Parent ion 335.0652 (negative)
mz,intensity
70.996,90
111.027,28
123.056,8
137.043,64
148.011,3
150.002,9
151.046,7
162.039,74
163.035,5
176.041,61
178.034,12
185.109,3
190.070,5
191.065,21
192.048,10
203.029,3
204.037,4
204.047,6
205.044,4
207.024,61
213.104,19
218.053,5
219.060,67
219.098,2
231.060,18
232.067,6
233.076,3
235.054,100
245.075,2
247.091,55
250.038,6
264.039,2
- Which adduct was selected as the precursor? [M-H]-
- Candidate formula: C14H16N4O2S2
- Any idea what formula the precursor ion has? C14H15N4O2S2-
- Note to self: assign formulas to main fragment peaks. 235.054 C11H11N2O2S-, 219.060 C11H11N2OS-, 207.024 C9H7N2O2S-, 162.039 C9H8NS-, 137.043 C8H9S-
- Total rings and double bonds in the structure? 9
- Structural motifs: amide; thiophene
- Top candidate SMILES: CNC(=O)c1c(NC(=O)c2snnc2C)sc2c1CCCC2
- MS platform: Bruker timsTOF Pro 2
- Which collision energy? 40 eV
- Collision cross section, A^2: 176.4
